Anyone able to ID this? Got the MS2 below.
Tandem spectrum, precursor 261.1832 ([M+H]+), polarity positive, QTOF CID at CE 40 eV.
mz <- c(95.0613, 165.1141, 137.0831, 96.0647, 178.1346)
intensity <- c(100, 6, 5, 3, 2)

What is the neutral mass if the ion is [M+H]+? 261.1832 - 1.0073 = 260.1759 Da.
Tolerance 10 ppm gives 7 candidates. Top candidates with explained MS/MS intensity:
C10H21FN6O -0.6 ppm, 86%
C13H20N6 +3.8 ppm, 97%
C12H24N2O4 +8.9 ppm, 9%
C10H24N6S -9.2 ppm, 86%
The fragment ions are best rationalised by C13H20N6 (delta +3.8 ppm, RDBE 7).
Interpretation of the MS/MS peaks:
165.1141 C8H13N4+, loss of C5H8N2
137.0831 C6H9N4+, loss of C7H12N2
95.0613 C5H7N2+, loss of C8H14N4
Fragment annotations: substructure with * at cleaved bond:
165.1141 *N1CCCCC1c1n[nH]c(C)n1
95.0613 *Cc1ccnn1C
Thus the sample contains 2-(5-methyl-1H-1,2,4-triazol-3-yl)-1-[(1-methyl-1H-pyrazol-5-yl)methyl]piperidine (C13H20N6), drawn as Cc1nc(C2CCCCN2Cc2ccnn2C)n[nH]1.
